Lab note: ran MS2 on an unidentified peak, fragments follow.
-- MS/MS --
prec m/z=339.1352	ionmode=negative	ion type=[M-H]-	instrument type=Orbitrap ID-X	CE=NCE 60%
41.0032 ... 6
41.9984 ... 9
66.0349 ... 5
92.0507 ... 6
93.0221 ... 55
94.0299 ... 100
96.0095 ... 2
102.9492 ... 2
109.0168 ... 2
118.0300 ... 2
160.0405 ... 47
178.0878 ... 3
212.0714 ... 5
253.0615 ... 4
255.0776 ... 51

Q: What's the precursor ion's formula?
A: C19H19N2O4-
Q: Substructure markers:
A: 41.9984 = cyanate
Q: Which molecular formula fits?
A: C19H20N2O4
Q: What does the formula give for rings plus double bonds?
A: 11
Q: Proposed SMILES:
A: CC(=O)c1ccc(NC(=O)c2ccnc(OC3CCOCC3)c2)cc1
